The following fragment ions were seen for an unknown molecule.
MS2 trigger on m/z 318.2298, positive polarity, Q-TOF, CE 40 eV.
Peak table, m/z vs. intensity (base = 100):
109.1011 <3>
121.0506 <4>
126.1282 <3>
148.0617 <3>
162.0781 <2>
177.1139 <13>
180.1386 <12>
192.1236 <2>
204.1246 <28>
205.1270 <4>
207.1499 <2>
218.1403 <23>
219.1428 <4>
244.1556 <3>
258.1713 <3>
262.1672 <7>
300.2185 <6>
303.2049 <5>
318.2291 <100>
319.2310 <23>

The [M+H]+ assignment implies a neutral mass of 318.2298 - 1.0073 = 317.2225 Da.
Mass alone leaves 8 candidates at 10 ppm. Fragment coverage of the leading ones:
C14H28FN5O2 -0.6 ppm, 25%
C15H32N3O2P -2.2 ppm, 72%
C16H32ClN3O -2.7 ppm, 64%
C17H27N5O +3.0 ppm, 79%
C16H31NO5 +7.3 ppm, 69%
The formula C17H27N5O best accounts for the observed fragments, at +3.0 ppm and RDBE 7.
The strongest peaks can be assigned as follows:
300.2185 C17H26N5+, loss of water (H2O)
262.1672 C13H20N5O+, loss of butene (C4H8)
218.1403 C11H16N5+, loss of C6H12O
204.1246 C10H14N5+, loss of C7H14O
177.1139 C9H13N4+, loss of C8H15NO
The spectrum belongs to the C17H27N5O compound CC1(C)CC(O)CCN(c2ccc3nnc(C(C)(C)C)n3n2)C1.
